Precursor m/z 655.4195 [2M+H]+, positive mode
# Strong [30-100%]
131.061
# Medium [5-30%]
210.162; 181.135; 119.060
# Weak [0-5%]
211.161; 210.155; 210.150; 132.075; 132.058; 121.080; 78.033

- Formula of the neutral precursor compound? C18H25N5O
- Degree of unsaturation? 9
- Suggested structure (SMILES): c1cccn2ncc(CNC(=O)N3CCC4(CCCN(C)C4)C3)c12
- Instrument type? Bruker timsTOF Pro 2
- Collision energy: 60 eV
- Collision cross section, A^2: 239.9
